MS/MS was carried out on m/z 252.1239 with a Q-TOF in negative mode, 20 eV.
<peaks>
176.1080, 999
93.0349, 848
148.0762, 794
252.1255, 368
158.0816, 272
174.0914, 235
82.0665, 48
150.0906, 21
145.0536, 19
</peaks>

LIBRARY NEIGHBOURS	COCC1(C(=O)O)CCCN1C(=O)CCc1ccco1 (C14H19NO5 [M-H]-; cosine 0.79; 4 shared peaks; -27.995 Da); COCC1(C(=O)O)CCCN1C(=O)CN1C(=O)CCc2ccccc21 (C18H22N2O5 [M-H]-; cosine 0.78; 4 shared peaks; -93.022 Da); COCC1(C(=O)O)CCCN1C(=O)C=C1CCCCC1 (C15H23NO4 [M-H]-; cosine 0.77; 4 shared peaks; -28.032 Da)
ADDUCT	[M-H]-
NEUTRAL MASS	253.1314
CANDIDATE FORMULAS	C11H21F2NOS (-0.1 ppm), C13H19NO4 (-0.9 ppm), C14H15N5 (-6.2 ppm), C11H18F3NO2 (+8.7 ppm), C9H15N7O2 (+9.7 ppm); 10 CHNOPSFCl formulas within 10 ppm
FORMULA	C13H19NO4
SMILES	C(OC)C1(C(=O)O)CCCN1C(=O)C=C1CCC1
